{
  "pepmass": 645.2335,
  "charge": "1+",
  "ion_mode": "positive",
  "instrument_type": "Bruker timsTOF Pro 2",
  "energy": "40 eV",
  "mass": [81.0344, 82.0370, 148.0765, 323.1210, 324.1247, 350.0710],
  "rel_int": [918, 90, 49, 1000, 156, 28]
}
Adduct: [2M+H]+
Formula: C16H16F2N2O3
Smiles: CNC(=O)c1ccc(CN(Cc2ccco2)C(=O)C(F)F)cc1
Name: 4-({2,2-difluoro-N-[(furan-2-yl)methyl]acetamido}methyl)-N-methylbenzamide
